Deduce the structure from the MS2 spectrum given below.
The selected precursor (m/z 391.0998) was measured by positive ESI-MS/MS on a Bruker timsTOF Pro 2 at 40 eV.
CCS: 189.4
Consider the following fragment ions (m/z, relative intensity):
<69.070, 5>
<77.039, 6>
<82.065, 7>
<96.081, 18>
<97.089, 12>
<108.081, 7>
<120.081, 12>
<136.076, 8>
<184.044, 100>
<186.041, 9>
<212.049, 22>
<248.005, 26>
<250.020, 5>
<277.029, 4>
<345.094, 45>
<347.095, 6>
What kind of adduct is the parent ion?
[M+H]+
What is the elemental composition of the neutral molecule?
C15H22N2O6S2
Can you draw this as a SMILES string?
CC1CC(C(=O)O)CN(S(=O)(=O)c2ccc(S(=O)(=O)N(C)C)cc2)C1
